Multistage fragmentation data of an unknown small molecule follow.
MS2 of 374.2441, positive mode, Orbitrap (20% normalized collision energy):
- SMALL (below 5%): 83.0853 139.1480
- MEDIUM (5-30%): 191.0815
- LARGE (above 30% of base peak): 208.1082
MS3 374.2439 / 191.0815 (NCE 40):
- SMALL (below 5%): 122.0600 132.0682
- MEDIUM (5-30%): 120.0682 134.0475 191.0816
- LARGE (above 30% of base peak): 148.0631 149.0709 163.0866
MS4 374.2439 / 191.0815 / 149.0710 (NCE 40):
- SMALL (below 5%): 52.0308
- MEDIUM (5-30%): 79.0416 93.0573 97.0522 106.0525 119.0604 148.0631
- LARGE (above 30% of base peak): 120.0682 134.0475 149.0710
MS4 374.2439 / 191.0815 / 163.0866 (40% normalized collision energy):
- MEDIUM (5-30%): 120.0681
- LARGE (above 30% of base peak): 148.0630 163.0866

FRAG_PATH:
C21H32N3O3+, minus C11H21NO gives C10H11N2O2+, minus C2H2O gives C8H9N2O+
C21H32N3O3+, minus C11H21NO gives C10H11N2O2+, minus CO gives C9H11N2O+
{"adduct": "[M+H]+", "formula": "C21H31N3O3", "smiles": "COc1ccc2c(c1)n(CCN)c(=O)n2C(=O)C1CC(C)CCC1C(C)C"}
